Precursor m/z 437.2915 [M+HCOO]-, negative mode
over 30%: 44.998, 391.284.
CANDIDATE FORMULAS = C15H34F2N10 (-0.8 ppm), C21H41FO5 (-1.3 ppm), C24H40O4 (+1.6 ppm); 10 CHNOPSFCl formulas within 5 ppm
FORMULA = C24H40O4
CLASS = Steroids and steroid derivatives / Bile acids, alcohols and derivatives
NAME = Hyodeoxycholic acid
SMILES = CC(CCC(=O)O)C1CCC2C3CC(O)C4CC(O)CCC4(C)C3CCC12C
REPORTED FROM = Mus musculus, Ginkgo biloba
INSTRUMENT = Orbitrap ID-X
COLLISION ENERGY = 60% (normalized)
